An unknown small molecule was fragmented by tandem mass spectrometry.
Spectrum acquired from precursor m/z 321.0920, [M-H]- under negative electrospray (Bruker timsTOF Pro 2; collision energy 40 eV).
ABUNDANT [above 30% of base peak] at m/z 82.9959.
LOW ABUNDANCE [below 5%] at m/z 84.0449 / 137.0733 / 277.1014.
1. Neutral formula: C15H18N2O4S
2. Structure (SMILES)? O=C(NC1CCN(C(=O)C2(C(=O)O)CC2)CC1)c1ccsc1
